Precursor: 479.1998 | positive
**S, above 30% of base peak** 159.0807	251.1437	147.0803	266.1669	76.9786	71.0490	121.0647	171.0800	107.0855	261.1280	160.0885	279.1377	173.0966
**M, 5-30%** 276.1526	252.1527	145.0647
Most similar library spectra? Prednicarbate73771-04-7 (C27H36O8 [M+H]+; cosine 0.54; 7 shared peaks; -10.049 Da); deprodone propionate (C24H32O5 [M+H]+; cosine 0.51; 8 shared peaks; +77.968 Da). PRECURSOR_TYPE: [M+H]+. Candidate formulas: C26H32ClFO5 (+0.6 ppm), C18H36ClFN2O7S (+2.0 ppm), C24H28F6O3 (-3.6 ppm); 138 CHNOPSFCl formulas within 5 ppm. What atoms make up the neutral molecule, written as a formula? C26H32ClFO5. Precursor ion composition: C26H33ClFO5+. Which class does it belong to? Pregnane steroids. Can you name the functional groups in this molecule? ester; ketone; steroid-type tetracycle. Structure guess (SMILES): CCCC(=O)OC1(C(=O)CCl)C(C)CC2C3CCC4=CC(=O)C=CC4(C)C3(F)C(=O)CC21C. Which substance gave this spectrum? clobetasone butyrate. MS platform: Orbitrap ID-X. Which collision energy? 60% (normalized).
